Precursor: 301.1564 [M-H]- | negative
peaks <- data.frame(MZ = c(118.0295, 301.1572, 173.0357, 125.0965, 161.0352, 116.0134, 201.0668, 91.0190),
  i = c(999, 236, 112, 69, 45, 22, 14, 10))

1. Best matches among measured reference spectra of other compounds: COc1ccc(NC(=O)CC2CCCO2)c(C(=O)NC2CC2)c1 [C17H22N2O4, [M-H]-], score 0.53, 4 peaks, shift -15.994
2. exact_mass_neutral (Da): 302.1630
3. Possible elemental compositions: C10H22N8OS (-0.2 ppm), C17H22N2O3 (+2.1 ppm), C11H23N6O2P (+5.5 ppm), C10H19FN8O2 (+7.2 ppm), C17H25ClF2 (+7.9 ppm); 21 CHNOPSFCl formulas within 10 ppm
4. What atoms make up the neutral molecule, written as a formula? C17H22N2O3
5. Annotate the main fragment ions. 173.0357 C9H5N2O2-; 125.0965 C8H13O-; 118.0295 C7H4NO-
6. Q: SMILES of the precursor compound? N#Cc1cc(O)cc(C(=O)NCC(CO)C2CCCCC2)c1
7. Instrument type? Bruker timsTOF Pro 2
8. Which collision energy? 40 eV
9. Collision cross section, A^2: 181.7
